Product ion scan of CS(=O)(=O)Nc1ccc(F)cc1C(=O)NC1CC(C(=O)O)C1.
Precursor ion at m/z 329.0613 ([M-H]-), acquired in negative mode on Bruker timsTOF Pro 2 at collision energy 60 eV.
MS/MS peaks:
minor: m/z 153.0466 [C7H6FN2O-] 115.0293
moderate: m/z 90.0342 [C6H4N-] 109.0324 163.0311 [C8H4FN2O-]
major: m/z 110.0409 [C6H5FN-] 135.0360 [C7H4FN2-]
CCS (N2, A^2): 170.4
